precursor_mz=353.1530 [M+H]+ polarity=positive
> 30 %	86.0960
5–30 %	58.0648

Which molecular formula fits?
C17H24N2O4S
What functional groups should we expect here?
ester; amide; ketone; tertiary amine; thiophene
Can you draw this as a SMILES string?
CCOC(=O)c1c(NC(=O)CN(CC)CC)sc2c1CCCC2=O
What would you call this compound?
ethyl 2-{[(diethylamino)acetyl]amino}-7-oxo-4,5,6,7-tetrahydro-1-benzothiophene-3-carboxylate
Which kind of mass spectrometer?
Orbitrap ID-X
Energy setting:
60% (normalized)
